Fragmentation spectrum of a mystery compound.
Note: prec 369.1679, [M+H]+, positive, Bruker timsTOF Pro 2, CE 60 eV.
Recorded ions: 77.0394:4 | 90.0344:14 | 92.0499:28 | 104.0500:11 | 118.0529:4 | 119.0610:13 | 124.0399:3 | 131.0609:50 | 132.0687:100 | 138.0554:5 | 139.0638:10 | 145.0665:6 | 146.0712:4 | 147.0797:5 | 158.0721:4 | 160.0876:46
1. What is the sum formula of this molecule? C18H20N6O3
2. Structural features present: amide, methoxy, aniline nitrogen, benzene ring
3. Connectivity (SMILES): COc1ccc(OC)c(NC(=O)CNc2cccc(-n3nnnc3C)c2)c1
